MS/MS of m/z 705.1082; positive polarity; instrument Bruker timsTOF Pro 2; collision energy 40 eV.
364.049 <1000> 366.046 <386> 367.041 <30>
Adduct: [2M+Na]+
Formula: C14H16ClN3O3S
